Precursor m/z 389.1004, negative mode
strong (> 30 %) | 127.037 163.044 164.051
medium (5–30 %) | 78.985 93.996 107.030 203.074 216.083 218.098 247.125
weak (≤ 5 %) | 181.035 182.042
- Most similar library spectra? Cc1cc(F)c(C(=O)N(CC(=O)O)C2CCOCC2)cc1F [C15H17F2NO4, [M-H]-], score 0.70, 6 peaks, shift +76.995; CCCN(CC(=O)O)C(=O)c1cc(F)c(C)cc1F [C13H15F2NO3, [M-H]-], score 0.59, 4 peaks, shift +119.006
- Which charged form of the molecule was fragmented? [M-H]-
- Exact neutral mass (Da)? 390.1061
- Neutral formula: C16H20F2N2O5S
- Seeing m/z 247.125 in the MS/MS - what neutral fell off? C2H3FO4S
- Translate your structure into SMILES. Cc1cc(C(=O)N(CC(=O)O)C2CCN(S(C)(=O)=O)CC2)c(F)cc1F
- Which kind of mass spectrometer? Bruker timsTOF Pro 2
- Collision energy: 40 eV
- CCS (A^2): 185.7
